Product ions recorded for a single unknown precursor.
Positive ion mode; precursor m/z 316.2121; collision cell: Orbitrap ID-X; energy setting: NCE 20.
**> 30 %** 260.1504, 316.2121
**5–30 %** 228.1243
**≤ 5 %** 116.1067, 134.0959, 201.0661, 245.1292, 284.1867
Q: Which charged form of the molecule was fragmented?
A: [M+H]+
Q: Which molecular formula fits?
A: C17H25N5O
Q: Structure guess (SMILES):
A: COC1CCN(c2nnc(-c3ccccn3)n2CC(C)C)CC1
